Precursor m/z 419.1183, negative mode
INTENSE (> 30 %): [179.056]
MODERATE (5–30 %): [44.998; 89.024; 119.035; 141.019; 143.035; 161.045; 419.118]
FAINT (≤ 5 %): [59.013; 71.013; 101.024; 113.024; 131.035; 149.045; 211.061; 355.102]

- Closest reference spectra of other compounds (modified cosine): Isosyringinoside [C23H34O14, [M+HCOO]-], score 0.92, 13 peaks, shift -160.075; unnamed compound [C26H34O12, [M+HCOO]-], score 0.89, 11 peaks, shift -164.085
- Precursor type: [M+HCOO]-
- Molecular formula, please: C16H22O10
- What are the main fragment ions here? 179.056 C6H11O6-, 141.019 C6H5O4-, 89.024 C3H5O3-
- What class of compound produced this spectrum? Organic oxygen compounds > Organooxygen compounds > Carbohydrates and carbohydrate conjugates
- NP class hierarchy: Terpenoids > Monoterpenoids
- Groups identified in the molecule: lactone, alcohol, glycoside
- Putative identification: Swertiamarin
- Best-matching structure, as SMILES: C=CC1C(OC2OC(CO)C(O)C(O)C2O)OC=C2C(=O)OCCC21O
- Name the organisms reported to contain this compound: Swertia japonica, Gentiana lutea, Centaurium erythraea, Swertia pseudochinensis and others
- Instrument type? Orbitrap ID-X
- Which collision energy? NCE 15
